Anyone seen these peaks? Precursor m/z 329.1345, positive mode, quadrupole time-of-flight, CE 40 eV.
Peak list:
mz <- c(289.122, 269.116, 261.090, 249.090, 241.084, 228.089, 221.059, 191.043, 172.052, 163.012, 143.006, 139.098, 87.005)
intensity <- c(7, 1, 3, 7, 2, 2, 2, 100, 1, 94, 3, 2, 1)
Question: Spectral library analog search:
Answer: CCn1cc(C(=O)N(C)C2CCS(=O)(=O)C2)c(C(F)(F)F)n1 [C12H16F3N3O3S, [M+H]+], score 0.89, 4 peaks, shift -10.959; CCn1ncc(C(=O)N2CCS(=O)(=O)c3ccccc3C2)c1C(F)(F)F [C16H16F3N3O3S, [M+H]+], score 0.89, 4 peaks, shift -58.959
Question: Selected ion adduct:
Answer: [M+H]+
Question: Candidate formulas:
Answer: C12H22F2N2O4S (+1.2 ppm), C15H21F5S (-3.6 ppm), C13H15F3N6O (+3.9 ppm), C15H21FN2O3S (+4.7 ppm), C16H22FO4P (+9.9 ppm); 59 CHNOPSFCl formulas within 10 ppm
Question: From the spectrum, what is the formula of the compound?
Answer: C13H15F3N6O
Question: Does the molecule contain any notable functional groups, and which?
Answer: amide, pyrazole, trifluoromethyl
Question: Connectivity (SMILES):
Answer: CCn1cc(C(=O)Nc2nnc(C)n2C2CC2)c(C(F)(F)F)n1
